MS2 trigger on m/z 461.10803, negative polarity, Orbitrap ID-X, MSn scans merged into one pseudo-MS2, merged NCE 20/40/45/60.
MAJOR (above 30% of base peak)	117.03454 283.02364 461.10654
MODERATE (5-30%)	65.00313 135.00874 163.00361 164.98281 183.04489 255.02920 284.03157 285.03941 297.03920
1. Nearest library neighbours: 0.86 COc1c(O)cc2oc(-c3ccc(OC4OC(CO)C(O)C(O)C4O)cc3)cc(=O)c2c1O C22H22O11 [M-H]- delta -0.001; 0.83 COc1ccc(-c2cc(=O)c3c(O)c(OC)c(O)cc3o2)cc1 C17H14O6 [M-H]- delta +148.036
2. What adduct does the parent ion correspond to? [M-H]-
3. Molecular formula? C22H22O11
4. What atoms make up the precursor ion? C22H21O11-
5. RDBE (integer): 12
6. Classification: Phenylpropanoids and polyketides > Flavonoids > Flavonoid glycosides
7. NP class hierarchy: Shikimates and Phenylpropanoids / Flavonoids / Flavones
8. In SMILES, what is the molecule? COc1c(OC2OC(CO)C(O)C(O)C2O)cc2oc(-c3ccc(O)cc3)cc(=O)c2c1O
9. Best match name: Homoplantaginin
10. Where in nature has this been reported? Salvia rosmarinus, Scutellaria albida, Salvia officinalis, Eriocaulon buergerianum and others
